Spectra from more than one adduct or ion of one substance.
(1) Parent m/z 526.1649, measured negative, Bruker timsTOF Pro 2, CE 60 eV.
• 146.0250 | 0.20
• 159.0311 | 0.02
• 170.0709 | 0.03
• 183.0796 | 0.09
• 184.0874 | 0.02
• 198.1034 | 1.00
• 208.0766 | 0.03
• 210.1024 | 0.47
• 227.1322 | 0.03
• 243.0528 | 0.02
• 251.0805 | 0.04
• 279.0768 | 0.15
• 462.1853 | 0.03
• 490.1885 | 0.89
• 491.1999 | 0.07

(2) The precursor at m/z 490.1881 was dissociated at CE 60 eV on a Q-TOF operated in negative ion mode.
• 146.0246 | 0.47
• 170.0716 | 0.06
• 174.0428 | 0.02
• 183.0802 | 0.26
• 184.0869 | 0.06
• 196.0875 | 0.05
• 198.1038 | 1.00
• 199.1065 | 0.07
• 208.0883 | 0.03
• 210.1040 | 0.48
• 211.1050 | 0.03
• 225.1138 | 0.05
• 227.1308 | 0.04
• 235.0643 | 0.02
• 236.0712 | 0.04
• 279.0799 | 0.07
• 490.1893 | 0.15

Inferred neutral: 491.1955 from 526.1649 as [M+Cl]-; 491.1954 from 490.1881 as [M-H]-
Formula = C29H25N5O3
Fragments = from the [M-H]- precursor, 210.1040 C13H12N3-; 198.1038 C12H12N3-; 183.0802 C13H11O-; 170.0716 C10H8N3-; 146.0246 C8H4NO2-
Smiles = O=C(c1cccc(CN2C(=O)c3ccccc3C2=O)c1)N1CCC(c2nc(-c3ccccc3)n[nH]2)CC1
